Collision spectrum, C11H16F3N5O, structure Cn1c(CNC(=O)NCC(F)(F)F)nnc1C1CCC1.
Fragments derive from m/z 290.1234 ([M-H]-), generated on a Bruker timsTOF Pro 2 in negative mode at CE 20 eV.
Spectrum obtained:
strong (30-100%): 243.1068, 270.1179 | medium (5-30%): 78.0160, 149.0816, 191.0943, 191.0979, 290.1244
Collision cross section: 167.1
